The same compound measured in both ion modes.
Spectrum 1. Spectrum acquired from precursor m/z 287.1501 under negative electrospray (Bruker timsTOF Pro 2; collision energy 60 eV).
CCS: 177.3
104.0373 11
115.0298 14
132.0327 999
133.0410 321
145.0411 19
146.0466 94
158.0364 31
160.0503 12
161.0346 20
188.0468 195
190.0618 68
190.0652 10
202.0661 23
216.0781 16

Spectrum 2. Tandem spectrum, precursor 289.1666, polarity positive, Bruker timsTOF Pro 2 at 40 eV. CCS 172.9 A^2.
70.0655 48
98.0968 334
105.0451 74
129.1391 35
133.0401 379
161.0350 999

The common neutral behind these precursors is 288.1574 from 287.1501 as [M-H]-; 288.1593 from 289.1666 as [M+H]+.
Based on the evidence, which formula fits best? C15H20N4O2
Assign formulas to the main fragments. from the [M+H]+ precursor, 161.0350 C8H5N2O2+; 133.0401 C7H5N2O+; 105.0451 C6H5N2+; 98.0968 C6H12N+; 70.0655 C4H8N+
Any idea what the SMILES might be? CN1CCC(N(C)C(=O)c2ccc3[nH]c(=O)[nH]c3c2)CC1
